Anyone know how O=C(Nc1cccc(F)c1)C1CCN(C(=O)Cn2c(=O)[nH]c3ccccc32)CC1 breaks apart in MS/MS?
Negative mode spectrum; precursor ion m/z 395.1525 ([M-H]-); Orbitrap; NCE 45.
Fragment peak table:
strong (>30%): 145.0402 [C8H5N2O-] 173.0351 [C9H5N2O2-] 221.1091 [C12H14FN2O-]
medium (5-30%): 110.0407 [C6H5FN-]
weak (<5%): 147.0560 [C8H7N2O-] 190.0620 [C9H8N3O2-]
